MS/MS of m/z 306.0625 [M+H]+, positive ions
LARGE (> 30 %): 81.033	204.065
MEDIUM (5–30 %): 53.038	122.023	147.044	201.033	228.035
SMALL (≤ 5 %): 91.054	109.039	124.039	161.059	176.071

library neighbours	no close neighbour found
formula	C14H12ClN3O3
precursor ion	C14H13ClN3O3+
smiles	c1nn(Cc2ccc(C(=O)NCc3ccco3)o2)cc1Cl
name	5-[(4-chloro-1H-pyrazol-1-yl)methyl]-N-(2-furylmethyl)-2-furamide
instrument	Orbitrap ID-X
collision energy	NCE 15/20/60 merged
